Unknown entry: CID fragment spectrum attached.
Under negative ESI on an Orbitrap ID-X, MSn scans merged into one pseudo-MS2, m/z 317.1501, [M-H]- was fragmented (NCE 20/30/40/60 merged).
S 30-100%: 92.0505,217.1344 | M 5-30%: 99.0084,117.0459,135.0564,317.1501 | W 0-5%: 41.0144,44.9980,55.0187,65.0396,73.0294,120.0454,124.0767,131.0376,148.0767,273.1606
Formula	C17H22N2O4
Groups	carboxylic acid; amide; benzene ring
Name	4-[2-(1-azepanylcarbonyl)anilino]-4-oxobutanoic acid
Smiles	O=C(O)CCC(=O)Nc1ccccc1C(=O)N1CCCCCC1
